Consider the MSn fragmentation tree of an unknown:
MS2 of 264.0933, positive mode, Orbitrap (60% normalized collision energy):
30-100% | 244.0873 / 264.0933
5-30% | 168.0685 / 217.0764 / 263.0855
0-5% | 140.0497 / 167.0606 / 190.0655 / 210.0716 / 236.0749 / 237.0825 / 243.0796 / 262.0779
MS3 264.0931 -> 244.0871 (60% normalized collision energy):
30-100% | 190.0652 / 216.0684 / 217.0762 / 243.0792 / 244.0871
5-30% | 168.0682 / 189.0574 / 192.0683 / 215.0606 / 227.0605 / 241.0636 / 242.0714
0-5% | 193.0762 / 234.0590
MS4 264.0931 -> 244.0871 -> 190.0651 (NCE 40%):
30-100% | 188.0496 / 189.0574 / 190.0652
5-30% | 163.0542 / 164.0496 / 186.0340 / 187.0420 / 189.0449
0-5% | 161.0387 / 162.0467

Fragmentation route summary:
C16H11FN3+ -(FH)-> C16H10N3+ -(C2H2N2)-> C14H8N+
1. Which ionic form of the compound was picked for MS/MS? [M+H]+
2. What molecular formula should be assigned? C16H10FN3
3. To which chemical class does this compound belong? Indoles and derivatives / Pyridoindoles
4. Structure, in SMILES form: Fc1ccc(-c2ccc3c(c2)[nH]c2ccncc23)cn1
